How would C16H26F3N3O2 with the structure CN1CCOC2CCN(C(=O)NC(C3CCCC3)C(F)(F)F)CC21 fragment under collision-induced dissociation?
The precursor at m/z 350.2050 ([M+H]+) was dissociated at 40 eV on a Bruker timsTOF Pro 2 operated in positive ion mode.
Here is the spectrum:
82.0661;0.17 = C5H8N+,
88.0764;0.17 = C4H10NO+,
126.0922;0.65 = C7H12NO+,
128.1078;0.24 = C7H14NO+,
138.0924;0.36,
155.1187;0.17 = C8H15N2O+,
157.1341;0.72 = C8H17N2O+,
183.1135;1.00 = C9H15N2O2+
CCS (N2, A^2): 182.2
